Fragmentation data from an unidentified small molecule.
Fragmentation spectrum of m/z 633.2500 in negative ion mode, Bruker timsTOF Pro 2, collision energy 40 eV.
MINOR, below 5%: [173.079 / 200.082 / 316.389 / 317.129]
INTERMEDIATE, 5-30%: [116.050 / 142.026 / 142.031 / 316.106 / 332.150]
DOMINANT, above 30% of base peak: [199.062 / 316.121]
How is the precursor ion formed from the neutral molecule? [2M-H]-
Elemental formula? C18H15N5O
Assigned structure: Cc1nc(-c2cccc(NC(=O)Cc3ccc(C#N)cc3)c2)n[nH]1
Which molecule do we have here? 2-(4-cyanophenyl)-N-[3-(5-methyl-1H-1,2,4-triazol-3-yl)phenyl]acetamide
